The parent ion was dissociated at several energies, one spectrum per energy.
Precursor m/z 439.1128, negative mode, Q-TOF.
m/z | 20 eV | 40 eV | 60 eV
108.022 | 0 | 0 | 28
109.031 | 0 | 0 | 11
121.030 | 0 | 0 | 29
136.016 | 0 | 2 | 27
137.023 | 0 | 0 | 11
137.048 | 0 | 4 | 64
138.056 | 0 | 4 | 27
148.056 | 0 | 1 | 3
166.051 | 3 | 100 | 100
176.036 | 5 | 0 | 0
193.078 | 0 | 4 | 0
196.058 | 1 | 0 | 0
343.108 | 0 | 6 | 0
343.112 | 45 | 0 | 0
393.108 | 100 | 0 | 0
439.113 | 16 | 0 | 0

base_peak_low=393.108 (C19H16F3N2O4-); base_peak_high=166.051 (C8H8NO3-)
ADDUCT: [M+HCOO]-
FORMULA: C19H17F3N2O4
SMILES: O=C(NCc1cc2c(cc1OC(F)F)OCO2)NC1CCc2cc(F)ccc21
